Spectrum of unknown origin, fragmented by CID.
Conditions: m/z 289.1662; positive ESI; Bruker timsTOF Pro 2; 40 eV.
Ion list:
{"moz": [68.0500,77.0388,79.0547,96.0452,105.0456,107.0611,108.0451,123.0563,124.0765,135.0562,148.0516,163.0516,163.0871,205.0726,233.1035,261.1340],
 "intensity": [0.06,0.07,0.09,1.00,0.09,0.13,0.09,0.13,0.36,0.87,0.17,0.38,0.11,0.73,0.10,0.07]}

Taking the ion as [M+H]+, the neutral mass is 289.1662 - 1.0073 = 288.1589 Da.
Candidates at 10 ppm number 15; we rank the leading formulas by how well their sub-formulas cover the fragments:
C15H20N4O2 +1.0 ppm, 100%
C8H17FN10O +6.4 ppm, 88%
C10H21ClN8 +4.0 ppm, 73%
Note: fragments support C15H20N4O2 best. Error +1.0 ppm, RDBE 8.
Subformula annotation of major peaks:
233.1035 C11H13N4O2+, loss of butene (C4H8)
205.0726 C9H9N4O2+, loss of C6H12
163.0871 C9H11N2O+, loss of C6H10N2O
135.0562 C7H7N2O+, loss of C8H14N2O
124.0765 C7H10NO+, loss of C8H11N3O
123.0563 C6H7N2O+, loss of C9H14N2O
107.0611 C6H7N2+, loss of C9H14N2O2
105.0456 C6H5N2+, loss of C9H16N2O2
96.0452 C5H6NO+, loss of C10H15N3O
The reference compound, CC(C)Cc1noc(Cn2cnc(C3CCC3)cc2=O)n1, has the formula C15H20N4O2.
